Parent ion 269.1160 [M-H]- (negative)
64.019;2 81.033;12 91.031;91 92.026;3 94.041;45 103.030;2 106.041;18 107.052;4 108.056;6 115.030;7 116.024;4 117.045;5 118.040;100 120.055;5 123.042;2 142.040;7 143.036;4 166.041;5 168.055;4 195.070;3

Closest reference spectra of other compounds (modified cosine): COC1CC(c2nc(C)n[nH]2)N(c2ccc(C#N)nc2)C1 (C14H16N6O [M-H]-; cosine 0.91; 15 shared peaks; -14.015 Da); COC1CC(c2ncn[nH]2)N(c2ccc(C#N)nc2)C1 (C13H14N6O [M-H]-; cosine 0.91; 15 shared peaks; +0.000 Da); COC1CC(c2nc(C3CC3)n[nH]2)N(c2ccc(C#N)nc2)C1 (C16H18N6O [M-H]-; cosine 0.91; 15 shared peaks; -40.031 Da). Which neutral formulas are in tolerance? C13H14N6O (+1.4 ppm), C11H24FO2PS (+5.2 ppm), C15H23ClS (+8.8 ppm); 25 CHNOPSFCl formulas within 10 ppm. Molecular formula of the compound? C13H14N6O. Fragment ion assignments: 142.040 C8H4N3-; 118.040 C6H4N3-; 115.030 C7H3N2-; 108.056 C5H6N3-; 106.041 C5H4N3-; 94.041 C4H4N3-; 91.031 C5H3N2-; 81.033 C5H5O-. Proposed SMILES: COC1CC(c2ncn[nH]2)N(c2cc(C#N)ccn2)C1. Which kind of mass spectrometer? Bruker timsTOF Pro 2. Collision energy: 60 eV. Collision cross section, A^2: 164.3.
